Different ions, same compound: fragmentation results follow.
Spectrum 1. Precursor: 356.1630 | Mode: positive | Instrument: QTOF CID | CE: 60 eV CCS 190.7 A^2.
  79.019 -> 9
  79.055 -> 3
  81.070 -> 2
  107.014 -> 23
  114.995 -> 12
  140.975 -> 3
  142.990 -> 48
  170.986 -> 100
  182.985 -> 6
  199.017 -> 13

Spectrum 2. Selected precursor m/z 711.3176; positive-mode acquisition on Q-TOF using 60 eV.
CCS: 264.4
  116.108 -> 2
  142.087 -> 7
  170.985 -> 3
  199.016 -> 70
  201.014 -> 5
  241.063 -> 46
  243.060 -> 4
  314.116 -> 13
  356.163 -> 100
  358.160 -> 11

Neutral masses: 355.1557 from 356.1630 as [M+H]+; 355.1552 from 711.3176 as [2M+H]+.
1. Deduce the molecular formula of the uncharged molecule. C18H26ClNO4
2. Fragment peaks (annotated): from the [2M+H]+ precursor, 356.163 C18H27ClNO4+, 314.116 C15H21ClNO4+, 241.063 C12H14ClO3+, 199.016 C9H8ClO3+, 142.087 C7H12NO2+
3. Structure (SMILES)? CCCOc1c(Cl)cc(C(=O)N2CC(C)C(CO)C2)cc1OCC
